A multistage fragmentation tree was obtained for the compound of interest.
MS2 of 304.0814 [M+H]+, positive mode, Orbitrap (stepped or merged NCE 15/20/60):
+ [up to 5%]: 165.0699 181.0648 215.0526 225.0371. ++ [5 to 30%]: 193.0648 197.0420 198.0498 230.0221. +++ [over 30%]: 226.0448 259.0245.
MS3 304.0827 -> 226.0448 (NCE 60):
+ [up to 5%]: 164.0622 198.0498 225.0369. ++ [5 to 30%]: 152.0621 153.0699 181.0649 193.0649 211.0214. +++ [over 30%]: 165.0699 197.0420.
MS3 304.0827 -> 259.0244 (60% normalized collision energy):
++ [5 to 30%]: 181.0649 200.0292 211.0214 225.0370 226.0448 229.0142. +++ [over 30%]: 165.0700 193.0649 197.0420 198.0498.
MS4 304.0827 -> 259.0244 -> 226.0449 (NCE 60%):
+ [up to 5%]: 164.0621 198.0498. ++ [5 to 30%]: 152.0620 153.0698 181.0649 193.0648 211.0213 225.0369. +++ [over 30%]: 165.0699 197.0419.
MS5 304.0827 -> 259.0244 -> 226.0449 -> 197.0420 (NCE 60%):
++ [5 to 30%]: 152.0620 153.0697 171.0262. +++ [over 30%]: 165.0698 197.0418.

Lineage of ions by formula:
C16H18NOS2+ -(C2H8NS)-> C14H10OS+
C16H18NOS2+ -(C2H7N)-> C14H11OS2+ -(HS)-> C14H10OS+ -(CHO)-> C13H9S+
1. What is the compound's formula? C16H17NOS2
2. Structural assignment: Cc1sc(CN(C)C)c2c1C(=O)c1ccccc1CS2
